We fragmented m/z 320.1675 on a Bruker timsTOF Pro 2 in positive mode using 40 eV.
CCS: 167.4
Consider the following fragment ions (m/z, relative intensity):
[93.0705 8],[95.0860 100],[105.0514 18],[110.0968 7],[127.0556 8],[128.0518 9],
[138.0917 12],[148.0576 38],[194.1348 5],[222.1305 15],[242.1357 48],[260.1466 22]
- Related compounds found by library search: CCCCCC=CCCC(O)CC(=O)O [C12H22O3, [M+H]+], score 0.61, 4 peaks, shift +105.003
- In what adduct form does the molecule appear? [M+H]+
- Deduce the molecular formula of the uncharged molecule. C15H23F2NO4
- For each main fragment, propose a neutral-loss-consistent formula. 260.1466 C13H20F2NO2+; 242.1357 C13H18F2NO+; 222.1305 C10H18F2NO2+; 148.0576 C6H8F2NO+; 138.0917 C8H12NO+; 110.0968 C7H12N+; 105.0514 C5H7F2+; 95.0860 C7H11+
- Functional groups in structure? ester, amide, alcohol, methoxy
- Inferred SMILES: COC(=O)C1(NC(=O)C(F)(F)C2(O)CCC2)CCCCCC1
